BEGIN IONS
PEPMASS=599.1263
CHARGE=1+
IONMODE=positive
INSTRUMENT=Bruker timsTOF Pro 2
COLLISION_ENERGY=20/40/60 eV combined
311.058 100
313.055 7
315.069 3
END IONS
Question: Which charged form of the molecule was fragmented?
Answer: [2M+Na]+
Question: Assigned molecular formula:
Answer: C13H12N4O2S
Question: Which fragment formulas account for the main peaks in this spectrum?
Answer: 311.058 C13H12N4NaO2S+
